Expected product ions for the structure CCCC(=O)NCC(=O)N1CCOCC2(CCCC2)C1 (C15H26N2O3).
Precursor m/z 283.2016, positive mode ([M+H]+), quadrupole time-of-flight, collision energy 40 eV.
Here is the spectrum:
74.0613:6[C3H8NO+] 93.0700:2[C7H9+] 95.0863:29[C7H11+] 100.0765:4[C5H10NO+] 101.0720:4[C4H9N2O+] 156.1393:100[C9H18NO+] 168.1395:3[C10H18NO+] 213.1605:11[C11H21N2O2+]
